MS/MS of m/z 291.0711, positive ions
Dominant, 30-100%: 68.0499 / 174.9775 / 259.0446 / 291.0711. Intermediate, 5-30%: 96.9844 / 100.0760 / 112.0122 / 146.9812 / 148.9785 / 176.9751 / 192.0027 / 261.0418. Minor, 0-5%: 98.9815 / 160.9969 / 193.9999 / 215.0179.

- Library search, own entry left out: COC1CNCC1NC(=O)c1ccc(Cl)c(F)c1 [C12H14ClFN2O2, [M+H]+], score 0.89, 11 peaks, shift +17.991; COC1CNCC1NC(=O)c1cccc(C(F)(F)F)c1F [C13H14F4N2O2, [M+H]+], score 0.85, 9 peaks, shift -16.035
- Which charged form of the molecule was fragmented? [M+H]+
- neutral_monoisotopic_mass: 290.0634
- Assigned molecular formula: C12H13ClF2N2O2
- Can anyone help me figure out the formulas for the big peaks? 259.0446 C11H10ClF2N2O+, 192.0027 C7H5ClF2NO+, 174.9775 C7H2ClF2O+, 146.9812 C6H2ClF2+, 112.0122 C6H2F2+, 100.0760 C5H10NO+, 68.0499 C4H6N+
- Translate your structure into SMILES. COC1CNCC1NC(=O)c1cc(F)c(F)cc1Cl
- Instrument: Bruker timsTOF Pro 2
- Energy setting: stepped 20/40/60 eV
- CCS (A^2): 161.7
